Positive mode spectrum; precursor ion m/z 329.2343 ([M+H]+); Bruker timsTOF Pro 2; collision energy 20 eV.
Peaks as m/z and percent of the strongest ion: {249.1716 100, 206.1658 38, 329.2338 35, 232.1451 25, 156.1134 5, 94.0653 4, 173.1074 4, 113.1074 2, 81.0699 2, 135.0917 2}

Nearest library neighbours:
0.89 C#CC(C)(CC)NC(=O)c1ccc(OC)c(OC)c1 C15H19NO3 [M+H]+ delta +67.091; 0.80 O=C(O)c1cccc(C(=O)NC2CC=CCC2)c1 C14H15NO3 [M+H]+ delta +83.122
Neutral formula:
C19H28N4O
Fragment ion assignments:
249.1716 C13H21N4O+; 232.1451 C13H18N3O+; 206.1658 C12H20N3+; 173.1074 C11H13N2+; 156.1134 C7H14N3O+; 94.0653 C6H8N+
What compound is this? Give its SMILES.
CN(Cc1cccnc1)CC1CCN(C(=O)NC2C=CCCC2)C1
Record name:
N-(cyclohex-2-en-1-yl)-3-({methyl[(pyridin-3-yl)methyl]amino}methyl)pyrrolidine-1-carboxamide
